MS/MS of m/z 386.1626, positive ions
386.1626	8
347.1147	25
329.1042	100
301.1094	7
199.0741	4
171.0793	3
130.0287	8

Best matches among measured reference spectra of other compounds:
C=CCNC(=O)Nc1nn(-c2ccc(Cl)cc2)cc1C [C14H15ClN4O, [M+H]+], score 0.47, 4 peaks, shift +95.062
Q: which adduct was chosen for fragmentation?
[M+H]+
Mass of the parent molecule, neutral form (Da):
385.1539
Top-ranked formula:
C22H19N5O2
Interpreted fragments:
329.1042 C19H13N4O2+; 301.1094 C18H13N4O+; 130.0287 C8H4NO+
Best-matching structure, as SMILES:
Cc1ccc(C(=O)NC2CC2)cc1-n1ncc(C(=O)c2cccc(C#N)c2)c1N
Name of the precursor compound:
Acumapimod
Instrument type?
Orbitrap ID-X
Energy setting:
NCE 30
